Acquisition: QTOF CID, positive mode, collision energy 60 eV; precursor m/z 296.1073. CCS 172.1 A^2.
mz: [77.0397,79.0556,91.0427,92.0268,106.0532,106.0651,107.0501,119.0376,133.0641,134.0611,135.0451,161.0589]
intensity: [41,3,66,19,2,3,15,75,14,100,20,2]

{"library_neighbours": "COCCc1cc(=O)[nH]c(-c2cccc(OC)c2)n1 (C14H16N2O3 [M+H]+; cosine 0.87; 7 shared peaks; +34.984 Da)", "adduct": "[M+H]+", "formula": "C13H17N3O3S", "fragments": "107.0501 C7H7O+, 79.0556 C6H7+, 77.0397 C6H5+", "name": "5-(4-methoxyphenyl)-3-(2-methylpropanesulfonyl)-1H-1,2,4-triazole", "smiles": "COc1ccc(-c2nc(S(=O)(=O)CC(C)C)n[nH]2)cc1"}
